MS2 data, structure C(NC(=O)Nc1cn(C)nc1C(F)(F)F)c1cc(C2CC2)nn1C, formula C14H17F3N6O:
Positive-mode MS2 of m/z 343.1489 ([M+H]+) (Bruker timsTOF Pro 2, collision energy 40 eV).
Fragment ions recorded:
Peak m/z	RelativeIntensity	Annotation
77.039	0.021
93.058	0.033
94.066	0.197
95.061	0.147
107.061	0.021	C6H7N2+
108.082	0.034
119.061	0.026	C7H7N2+
120.069	0.046
121.076	0.026	C7H9N2+
123.092	0.179
124.091	0.025
135.092	1.000
150.067	0.230	C7H8N3O+
152.119	0.052
172.033	0.043	C6H4F2N3O+
178.098	0.851	C9H12N3O+
192.039	0.025	C6H5F3N3O+
